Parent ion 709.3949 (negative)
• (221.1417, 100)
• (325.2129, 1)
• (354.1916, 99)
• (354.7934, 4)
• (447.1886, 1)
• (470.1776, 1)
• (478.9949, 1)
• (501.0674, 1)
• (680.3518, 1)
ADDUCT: [2M-H]-
FORMULA: C19H25N5O2
SMILES: COCc1n[nH]c(C2CN(C(=O)c3cc[nH]c3C3CC3)CC2C2CC2)n1
INSTRUMENT: Bruker timsTOF Pro 2
COLLISION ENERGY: stepped 20/40/60 eV
CCS: 269.4
